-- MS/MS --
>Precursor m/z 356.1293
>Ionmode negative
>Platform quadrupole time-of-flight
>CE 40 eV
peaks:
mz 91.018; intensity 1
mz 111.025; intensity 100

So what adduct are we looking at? [M-H]-. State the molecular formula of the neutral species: C20H20FNO4. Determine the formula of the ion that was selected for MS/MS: C20H19FNO4-. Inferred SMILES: O=C(COc1ccc(F)cc1)N1CCC(C(=O)O)(c2ccccc2)CC1.
